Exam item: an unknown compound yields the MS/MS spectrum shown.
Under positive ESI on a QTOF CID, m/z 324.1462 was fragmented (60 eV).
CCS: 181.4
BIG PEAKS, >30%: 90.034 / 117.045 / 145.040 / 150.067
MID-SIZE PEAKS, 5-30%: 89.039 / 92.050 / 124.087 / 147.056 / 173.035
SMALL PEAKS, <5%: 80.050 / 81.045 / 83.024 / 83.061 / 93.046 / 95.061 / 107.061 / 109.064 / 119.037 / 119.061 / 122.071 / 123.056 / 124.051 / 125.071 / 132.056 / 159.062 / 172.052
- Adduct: [M+H]+
- Computed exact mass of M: 323.1382
- Fragment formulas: 150.067 C7H8N3O+, 145.040 C8H5N2O+, 124.087 C6H10N3+, 117.045 C7H5N2+, 90.034 C6H4N+
- State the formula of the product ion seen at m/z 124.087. C6H10N3+
- Composition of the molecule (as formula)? C17H17N5O2
- Which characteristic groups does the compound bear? amide, benzene ring, pyrazole
- Top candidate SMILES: O=C(Nc1cc(C2CCC2)nn1C)c1n[nH]c2ccccc2c1=O
